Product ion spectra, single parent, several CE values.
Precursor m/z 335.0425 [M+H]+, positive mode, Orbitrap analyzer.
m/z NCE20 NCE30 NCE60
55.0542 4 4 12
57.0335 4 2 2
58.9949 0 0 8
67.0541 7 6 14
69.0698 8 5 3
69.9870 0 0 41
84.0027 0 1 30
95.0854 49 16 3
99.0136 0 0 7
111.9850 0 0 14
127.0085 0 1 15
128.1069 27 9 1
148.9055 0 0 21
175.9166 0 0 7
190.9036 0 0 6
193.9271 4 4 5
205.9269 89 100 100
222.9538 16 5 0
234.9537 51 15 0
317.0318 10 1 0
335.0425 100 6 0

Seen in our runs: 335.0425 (C12H20BrN2O2S+) tops the low-energy scan, 205.9269 (C5H5BrNOS+) tops the high-energy scan.
formula	C12H19BrN2O2S
smiles	COc1nsc(CNCC(CO)CC2CC2)c1Br
